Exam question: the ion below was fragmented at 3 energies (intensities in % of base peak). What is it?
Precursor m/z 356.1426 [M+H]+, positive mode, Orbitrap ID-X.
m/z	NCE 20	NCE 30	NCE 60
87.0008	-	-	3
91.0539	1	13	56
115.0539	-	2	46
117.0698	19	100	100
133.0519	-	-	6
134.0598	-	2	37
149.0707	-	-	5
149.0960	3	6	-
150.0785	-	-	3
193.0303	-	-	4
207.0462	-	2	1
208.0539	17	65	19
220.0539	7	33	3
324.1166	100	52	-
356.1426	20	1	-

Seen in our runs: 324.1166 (C18H18N3OS+) tops the low-energy scan, 117.0698 (C9H9+) tops the high-energy scan.
FORMULA: C19H21N3O2S
SMILES: COc1ccc(-c2nc(SCC(Cc3ccccc3)OC)n[nH]2)cc1
